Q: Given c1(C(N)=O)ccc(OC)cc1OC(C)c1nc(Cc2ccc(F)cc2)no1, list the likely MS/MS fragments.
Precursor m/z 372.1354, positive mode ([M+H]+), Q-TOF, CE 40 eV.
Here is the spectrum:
strong (>30%): 109.045 151.039
medium (5-30%): 177.083 150.072 135.048 149.059
weak (<5%): 177.053 95.050 160.057 83.029 121.065 176.070 162.072 204.066
